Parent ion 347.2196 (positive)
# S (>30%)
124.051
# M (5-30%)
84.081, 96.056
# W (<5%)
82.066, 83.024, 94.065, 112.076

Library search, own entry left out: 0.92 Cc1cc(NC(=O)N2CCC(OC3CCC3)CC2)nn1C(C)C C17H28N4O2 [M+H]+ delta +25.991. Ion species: [M+H]+. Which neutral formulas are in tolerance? C17H26N6O2 (+1.7 ppm), C12H27ClN10 (+4.2 ppm), C17H28F6 (+8.1 ppm), C14H27F5N4 (-9.4 ppm); 29 CHNOPSFCl formulas within 10 ppm. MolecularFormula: C17H26N6O2. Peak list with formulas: 124.051 C5H6N3O+, 96.056 C4H6N3+, 94.065 C6H8N+, 84.081 C5H10N+, 82.066 C5H8N+. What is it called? N-[1-(butan-2-yl)-5-methyl-1H-pyrazol-3-yl]-4-(3-methyl-1,2,4-oxadiazol-5-yl)piperidine-1-carboxamide. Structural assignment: CCC(C)n1nc(NC(=O)N2CCC(c3nc(C)no3)CC2)cc1C. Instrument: Bruker timsTOF Pro 2. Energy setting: 60 eV. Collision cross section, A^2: 192.7.
